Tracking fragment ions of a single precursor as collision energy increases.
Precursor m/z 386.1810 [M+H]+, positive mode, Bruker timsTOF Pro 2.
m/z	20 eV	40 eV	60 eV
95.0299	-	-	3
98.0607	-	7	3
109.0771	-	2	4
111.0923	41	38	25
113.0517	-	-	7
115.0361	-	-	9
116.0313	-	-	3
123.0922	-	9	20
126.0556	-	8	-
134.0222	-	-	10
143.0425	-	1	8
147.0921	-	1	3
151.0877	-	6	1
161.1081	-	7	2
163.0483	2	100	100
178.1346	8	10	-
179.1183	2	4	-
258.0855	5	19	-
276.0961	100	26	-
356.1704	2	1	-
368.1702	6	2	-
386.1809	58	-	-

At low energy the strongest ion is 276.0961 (C11H13F3N3O2+), but at high energy 163.0483 (C6H6F3N2+) outgrows it.
{"fragments": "276.0961 C11H13F3N3O2+, 258.0855 C11H11F3N3O+, 163.0483 C6H6F3N2+, 134.0222 C5H3F3N+, 111.0923 C6H11N2+", "formula": "C17H22F3N5O2", "smiles": "C(=O)(Cn1nc(C(F)(F)F)cc1C)NC1CCOC1c1c(C)nn(C)c1C"}
